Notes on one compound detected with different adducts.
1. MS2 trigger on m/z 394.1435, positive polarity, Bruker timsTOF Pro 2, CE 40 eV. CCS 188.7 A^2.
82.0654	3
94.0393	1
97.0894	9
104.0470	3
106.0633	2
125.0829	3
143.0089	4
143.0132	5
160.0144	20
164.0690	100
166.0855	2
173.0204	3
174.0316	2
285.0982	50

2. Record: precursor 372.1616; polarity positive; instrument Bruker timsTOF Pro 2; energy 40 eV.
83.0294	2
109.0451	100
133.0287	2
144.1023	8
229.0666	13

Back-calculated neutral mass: 371.1543 from 394.1435 as [M+Na]+; 371.1543 from 372.1616 as [M+H]+.
State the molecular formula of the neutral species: C21H22FNO4. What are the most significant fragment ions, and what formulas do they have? from the [M+H]+ precursor, 229.0666 C14H10FO2+, 144.1023 C7H14NO2+, 109.0451 C7H6F+. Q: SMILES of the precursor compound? O=C(OCC(=O)N1CCCCC1)c1ccccc1OCc1ccc(F)cc1.
